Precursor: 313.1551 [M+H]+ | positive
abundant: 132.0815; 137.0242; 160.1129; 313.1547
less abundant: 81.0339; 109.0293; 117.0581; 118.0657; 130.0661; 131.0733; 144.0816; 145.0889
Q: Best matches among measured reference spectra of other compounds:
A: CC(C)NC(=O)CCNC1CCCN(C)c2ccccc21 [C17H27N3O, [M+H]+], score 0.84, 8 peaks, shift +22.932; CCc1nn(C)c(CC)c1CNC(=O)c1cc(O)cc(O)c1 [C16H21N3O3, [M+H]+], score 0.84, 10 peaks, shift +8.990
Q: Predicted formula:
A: C18H20N2O3
Q: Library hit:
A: 3,5-dihydroxy-N-[(1-methyl-1,2,3,4-tetrahydroquinolin-4-yl)methyl]benzamide
Q: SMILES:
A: c1cccc2c1C(CNC(=O)c1cc(O)cc(O)c1)CCN2C
Q: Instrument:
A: Bruker timsTOF Pro 2
Q: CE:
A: 20/40/60 eV combined
Q: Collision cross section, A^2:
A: 173.9
